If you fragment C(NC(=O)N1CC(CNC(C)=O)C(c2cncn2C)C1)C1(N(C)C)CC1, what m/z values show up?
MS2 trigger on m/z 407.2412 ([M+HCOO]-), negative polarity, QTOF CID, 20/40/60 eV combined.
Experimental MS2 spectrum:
150.102:151 221.139:999 361.235:620 407.241:331
